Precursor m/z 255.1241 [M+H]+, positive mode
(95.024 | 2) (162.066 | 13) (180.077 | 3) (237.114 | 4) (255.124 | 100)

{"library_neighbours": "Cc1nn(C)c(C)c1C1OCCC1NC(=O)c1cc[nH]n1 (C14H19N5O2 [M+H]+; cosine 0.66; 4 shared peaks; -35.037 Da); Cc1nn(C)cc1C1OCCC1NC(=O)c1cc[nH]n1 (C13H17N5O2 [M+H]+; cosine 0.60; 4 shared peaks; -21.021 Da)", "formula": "C14H14N4O", "fragments": "237.114 C14H13N4+; 162.066 C8H8N3O+", "smiles": "Nc1nc(C2CC2)ncc1C(=O)Nc1ccccc1", "instrument": "Orbitrap ID-X", "collision_energy": "20% (normalized)"}
